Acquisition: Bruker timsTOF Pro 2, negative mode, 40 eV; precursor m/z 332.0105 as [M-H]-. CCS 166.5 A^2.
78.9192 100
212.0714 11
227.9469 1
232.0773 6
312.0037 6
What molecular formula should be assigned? C13H14BrF2NO2
Fragment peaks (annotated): 312.0037 C13H12BrFNO2-; 232.0773 C13H11FNO2-; 212.0714 C13H10NO2-; 78.9192 Br-
Predicted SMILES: O=C(CCC1CCOC1)Nc1cc(Br)c(F)cc1F
